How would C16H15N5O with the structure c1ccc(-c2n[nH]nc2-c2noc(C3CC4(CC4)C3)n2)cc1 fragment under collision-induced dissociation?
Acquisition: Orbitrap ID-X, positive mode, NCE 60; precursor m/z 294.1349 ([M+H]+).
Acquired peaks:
mz,intensity,formula
79.0544,999,C6H7+
81.0701,475,C6H9+
67.0544,422,C5H7+
104.0498,347,
53.0387,342,C4H5+
95.0494,160,
131.0609,129,C8H7N2+
65.0387,123,C5H5+
